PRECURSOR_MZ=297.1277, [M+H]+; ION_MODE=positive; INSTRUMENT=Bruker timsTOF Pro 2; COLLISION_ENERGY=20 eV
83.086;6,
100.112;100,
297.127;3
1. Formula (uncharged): C14H20N2O3S
2. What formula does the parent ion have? C14H21N2O3S+
3. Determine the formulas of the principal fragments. 100.112 C6H14N+; 83.086 C6H11+
4. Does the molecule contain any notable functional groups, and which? primary amine; sulfonamide; benzene ring; furan
5. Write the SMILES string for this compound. CCC(CC)(CN)NS(=O)(=O)c1cc2ccccc2o1
